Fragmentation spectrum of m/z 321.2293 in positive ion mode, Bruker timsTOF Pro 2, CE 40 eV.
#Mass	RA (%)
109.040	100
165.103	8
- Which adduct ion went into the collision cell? [M+H]+
- State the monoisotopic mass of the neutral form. 320.2212
- Composition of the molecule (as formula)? C17H28N4O2
- Any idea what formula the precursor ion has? C17H29N4O2+
- Which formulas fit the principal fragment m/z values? 165.103 C9H13N2O+; 109.040 C5H5N2O+
- Tentative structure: Cc1nn(C(C)(C)C)cc1C(=O)N1CCC2OCCN(C)C2C1
